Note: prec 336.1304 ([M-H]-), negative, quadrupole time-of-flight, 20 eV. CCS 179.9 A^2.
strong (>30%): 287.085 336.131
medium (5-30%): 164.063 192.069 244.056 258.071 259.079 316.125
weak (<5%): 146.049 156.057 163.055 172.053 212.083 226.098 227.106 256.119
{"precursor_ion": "C15H19FN5OS-", "neutral_losses": "FH (hydrogen fluoride) to 316.125", "formula": "C15H20FN5OS", "rdbe": "8", "smiles": "CCSC(C(=O)Nc1cc(-n2nnnc2C)ccc1F)C(C)C"}
